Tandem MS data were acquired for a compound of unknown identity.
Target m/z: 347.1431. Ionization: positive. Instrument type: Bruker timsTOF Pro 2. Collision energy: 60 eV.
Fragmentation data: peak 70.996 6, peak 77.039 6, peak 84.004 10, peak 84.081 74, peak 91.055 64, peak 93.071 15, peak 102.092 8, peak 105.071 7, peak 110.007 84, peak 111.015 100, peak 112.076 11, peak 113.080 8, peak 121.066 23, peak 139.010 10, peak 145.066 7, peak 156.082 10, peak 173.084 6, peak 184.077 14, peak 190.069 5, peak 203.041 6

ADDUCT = [M+H]+
NEUTRAL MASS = 346.1351
FORMULA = C18H22N2O3S
RDBE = 9
SMILES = Cc1ccc(OCc2nc(CC(=O)N(C)C3(CO)CC3)cs2)cc1
